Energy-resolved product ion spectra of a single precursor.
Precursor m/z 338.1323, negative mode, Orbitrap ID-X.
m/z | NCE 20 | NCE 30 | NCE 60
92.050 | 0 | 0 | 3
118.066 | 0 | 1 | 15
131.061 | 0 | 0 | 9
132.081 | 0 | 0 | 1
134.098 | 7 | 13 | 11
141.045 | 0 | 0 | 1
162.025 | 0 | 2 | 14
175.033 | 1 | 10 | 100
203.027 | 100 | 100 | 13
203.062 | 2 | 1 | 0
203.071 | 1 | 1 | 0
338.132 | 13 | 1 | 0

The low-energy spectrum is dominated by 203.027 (C10H7N2OS-), the high-energy spectrum by 175.033 (C9H7N2S-).
Q: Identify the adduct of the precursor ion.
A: [M-H]-
Q: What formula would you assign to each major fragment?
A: 203.027 C10H7N2OS-; 175.033 C9H7N2S-; 162.025 C8H6N2S-; 134.098 C9H12N-; 118.066 C8H8N-
Q: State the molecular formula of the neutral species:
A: C19H21N3OS
Q: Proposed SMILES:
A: Cc1cccc2[nH]c(SCC(=O)N(c3ccccc3)C(C)C)nc12
